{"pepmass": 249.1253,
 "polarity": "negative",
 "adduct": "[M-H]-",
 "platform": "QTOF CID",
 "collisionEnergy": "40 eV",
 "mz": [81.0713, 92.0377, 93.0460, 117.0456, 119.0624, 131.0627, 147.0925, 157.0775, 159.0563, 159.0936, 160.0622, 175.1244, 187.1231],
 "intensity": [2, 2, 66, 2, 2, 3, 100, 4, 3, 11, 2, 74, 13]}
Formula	C13H18N2O3
Smiles	O=C(O)c1cccc(NCC2(CCO)CCC2)n1
Name	6-({[1-(2-hydroxyethyl)cyclobutyl]methyl}amino)pyridine-2-carboxylic acid
